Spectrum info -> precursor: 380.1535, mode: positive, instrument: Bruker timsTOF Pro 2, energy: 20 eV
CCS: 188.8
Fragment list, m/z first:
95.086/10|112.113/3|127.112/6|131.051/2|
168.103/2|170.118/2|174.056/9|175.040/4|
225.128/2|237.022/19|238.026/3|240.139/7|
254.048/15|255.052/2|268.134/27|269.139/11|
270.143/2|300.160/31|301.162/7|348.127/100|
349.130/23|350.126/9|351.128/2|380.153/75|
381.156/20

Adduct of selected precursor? [M+H]+
Can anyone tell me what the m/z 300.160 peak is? C18H22NO3+
Based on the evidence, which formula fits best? C19H25NO5S
Structure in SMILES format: COC1CCCCCC1NC(=O)c1oc2ccccc2c1CS(C)(=O)=O
